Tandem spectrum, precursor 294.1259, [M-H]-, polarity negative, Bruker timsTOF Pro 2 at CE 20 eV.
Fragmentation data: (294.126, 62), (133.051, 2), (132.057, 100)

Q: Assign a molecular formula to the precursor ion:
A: C17H16N3O2-
Q: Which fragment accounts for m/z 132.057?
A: C7H6N3-
Q: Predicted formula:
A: C17H17N3O2
Q: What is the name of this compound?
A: N-(1H-1,3-benzodiazol-2-yl)-3-(2-methoxyphenyl)propanamide
Q: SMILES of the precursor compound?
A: COc1ccccc1CCC(=O)Nc1nc2ccccc2[nH]1
